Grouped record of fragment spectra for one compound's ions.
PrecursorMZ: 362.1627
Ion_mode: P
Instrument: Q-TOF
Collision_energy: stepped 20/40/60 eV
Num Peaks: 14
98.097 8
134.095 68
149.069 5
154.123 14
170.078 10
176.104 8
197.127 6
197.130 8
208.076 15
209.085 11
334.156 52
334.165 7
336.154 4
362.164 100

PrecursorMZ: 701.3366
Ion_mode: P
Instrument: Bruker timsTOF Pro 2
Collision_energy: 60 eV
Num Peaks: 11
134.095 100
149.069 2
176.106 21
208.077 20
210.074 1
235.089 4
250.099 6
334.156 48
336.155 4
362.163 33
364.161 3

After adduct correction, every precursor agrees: 339.1735 from 362.1627 as [M+Na]+, 339.1737 from 701.3366 as [2M+Na]+.
Composition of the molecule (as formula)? C15H25N5O2S. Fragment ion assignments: from the [M+Na]+ precursor, 334.165 C14H25N5NaOS+, 176.104 C9H15NNaO+, 154.123 C9H16NO+, 134.095 C7H13NNa+, 98.097 C6H12N+. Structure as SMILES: CC1CCCC(C)N1C(=O)CSc1nnnn1C1CCOCC1. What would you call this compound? 1-(2,6-dimethylpiperidin-1-yl)-2-{[1-(oxan-4-yl)-1H-1,2,3,4-tetrazol-5-yl]sulfanyl}ethan-1-one.
